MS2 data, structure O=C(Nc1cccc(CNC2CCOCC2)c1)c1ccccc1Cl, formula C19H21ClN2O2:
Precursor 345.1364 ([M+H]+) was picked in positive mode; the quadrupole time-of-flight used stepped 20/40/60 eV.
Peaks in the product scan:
mz,intensity
132.045,100
244.053,82
138.995,38
345.137,30
209.083,15
208.076,11
